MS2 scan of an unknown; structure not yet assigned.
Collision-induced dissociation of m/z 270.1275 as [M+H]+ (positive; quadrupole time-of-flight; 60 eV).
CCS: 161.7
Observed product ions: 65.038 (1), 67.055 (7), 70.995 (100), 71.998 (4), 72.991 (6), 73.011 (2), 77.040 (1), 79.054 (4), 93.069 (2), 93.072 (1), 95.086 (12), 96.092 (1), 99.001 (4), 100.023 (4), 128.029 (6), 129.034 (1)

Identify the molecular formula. C12H19N3O2S
Give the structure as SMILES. COC(=O)C1(CNCc2csnn2)CCCCC1
